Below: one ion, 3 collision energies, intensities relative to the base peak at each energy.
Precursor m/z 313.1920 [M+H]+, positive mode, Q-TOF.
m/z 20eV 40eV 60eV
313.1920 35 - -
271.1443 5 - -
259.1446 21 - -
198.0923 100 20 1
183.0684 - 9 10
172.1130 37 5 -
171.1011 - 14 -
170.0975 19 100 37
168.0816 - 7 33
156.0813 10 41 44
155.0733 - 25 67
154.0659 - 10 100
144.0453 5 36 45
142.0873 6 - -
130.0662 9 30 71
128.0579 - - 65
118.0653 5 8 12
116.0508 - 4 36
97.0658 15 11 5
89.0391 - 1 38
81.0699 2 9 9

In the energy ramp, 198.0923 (C13H12NO+) starts as the base peak and 154.0659 (C11H8N+) ends as it.
{"fragments": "259.1446 C15H19N2O2+; 198.0923 C13H12NO+; 172.1130 C12H14N+; 170.0975 C12H12N+; 168.0816 C12H10N+; 156.0813 C11H10N+; 155.0733 C11H9N+; 154.0659 C11H8N+", "formula": "C19H24N2O2", "name": "1-(cyclopropylmethyl)-N-[2-(oxolan-2-yl)ethyl]-1H-indole-2-carboxamide", "smiles": "O=C(NCCC1CCCO1)c1cc2ccccc2n1CC1CC1"}
